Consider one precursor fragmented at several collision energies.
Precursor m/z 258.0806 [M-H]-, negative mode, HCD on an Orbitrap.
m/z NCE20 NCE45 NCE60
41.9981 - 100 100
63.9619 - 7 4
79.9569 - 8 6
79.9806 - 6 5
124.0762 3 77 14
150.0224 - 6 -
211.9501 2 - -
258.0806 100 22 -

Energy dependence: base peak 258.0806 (C11H16NO4S-) at low CE -> 41.9981 (CNO-) at high CE.
Elemental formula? C11H17NO4S
Q: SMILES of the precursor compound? O=C(NS(=O)(=O)C1CCOC1)C1CC1C1CC1
